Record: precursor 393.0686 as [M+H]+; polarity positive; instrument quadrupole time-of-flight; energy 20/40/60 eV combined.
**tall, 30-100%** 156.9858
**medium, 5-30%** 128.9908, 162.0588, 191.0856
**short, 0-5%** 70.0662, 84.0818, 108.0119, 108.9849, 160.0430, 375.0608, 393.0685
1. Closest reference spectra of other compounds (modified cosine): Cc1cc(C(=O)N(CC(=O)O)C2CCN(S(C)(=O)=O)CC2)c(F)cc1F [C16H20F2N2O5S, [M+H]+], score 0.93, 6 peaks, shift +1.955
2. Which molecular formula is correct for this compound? C15H18ClFN2O5S
3. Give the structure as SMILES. CS(=O)(=O)N1CCC(N(CC(=O)O)C(=O)c2ccc(F)cc2Cl)CC1
